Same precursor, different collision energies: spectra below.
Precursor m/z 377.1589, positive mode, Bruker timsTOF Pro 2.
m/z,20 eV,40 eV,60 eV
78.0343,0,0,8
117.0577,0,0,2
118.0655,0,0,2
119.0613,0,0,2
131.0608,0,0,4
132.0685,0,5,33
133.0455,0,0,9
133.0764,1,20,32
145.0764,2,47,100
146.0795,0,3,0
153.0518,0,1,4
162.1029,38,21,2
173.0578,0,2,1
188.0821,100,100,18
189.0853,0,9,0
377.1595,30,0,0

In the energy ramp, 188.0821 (C10H10N3O+) starts as the base peak and 145.0764 (C9H9N2+) ends as it.
1. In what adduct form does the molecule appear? [M+H]+
2. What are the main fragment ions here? 188.0821 C10H10N3O+, 162.1029 C9H12N3+, 145.0764 C9H9N2+, 133.0764 C8H9N2+, 132.0685 C8H8N2+
3. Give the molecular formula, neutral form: C19H19F3N4O
4. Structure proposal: CC(NC(=O)NCCc1cn2ccccc2n1)c1cccc(C(F)(F)F)c1
5. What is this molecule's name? 3-(2-{imidazo[1,2-a]pyridin-2-yl}ethyl)-1-{1-[3-(trifluoromethyl)phenyl]ethyl}urea
